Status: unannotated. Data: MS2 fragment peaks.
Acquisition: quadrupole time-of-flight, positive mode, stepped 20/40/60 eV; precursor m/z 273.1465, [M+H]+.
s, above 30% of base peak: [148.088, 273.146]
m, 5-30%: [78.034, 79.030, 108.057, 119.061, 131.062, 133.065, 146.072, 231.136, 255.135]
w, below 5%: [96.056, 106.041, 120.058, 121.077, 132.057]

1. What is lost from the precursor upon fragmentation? H2O (water) to 255.135; C2H2O (ketene) to 231.136
2. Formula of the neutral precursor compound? C13H16N6O
3. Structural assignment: CC(=O)Nc1ccn(C2CCN(c3ncccn3)C2)n1
4. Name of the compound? N-{1-[1-(pyrimidin-2-yl)pyrrolidin-3-yl]-1H-pyrazol-3-yl}acetamide
